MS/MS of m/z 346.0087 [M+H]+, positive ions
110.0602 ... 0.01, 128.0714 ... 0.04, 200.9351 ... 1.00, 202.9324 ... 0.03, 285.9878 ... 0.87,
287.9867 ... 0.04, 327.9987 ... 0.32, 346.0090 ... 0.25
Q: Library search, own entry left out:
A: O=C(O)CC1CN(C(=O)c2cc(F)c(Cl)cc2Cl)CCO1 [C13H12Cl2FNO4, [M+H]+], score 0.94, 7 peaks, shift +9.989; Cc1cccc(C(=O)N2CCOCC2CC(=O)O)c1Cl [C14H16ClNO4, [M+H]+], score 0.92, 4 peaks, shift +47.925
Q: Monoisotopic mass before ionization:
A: 345.0012
Q: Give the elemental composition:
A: C13H13BrFNO4
Q: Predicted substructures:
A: carboxylic acid, amide, benzene ring, morpholine, aryl fluoride, aryl bromide
Q: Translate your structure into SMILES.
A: O=C(O)CC1CN(C(=O)c2cc(F)ccc2Br)CCO1
Q: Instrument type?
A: Bruker timsTOF Pro 2
Q: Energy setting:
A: 20 eV
Q: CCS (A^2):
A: 159.5
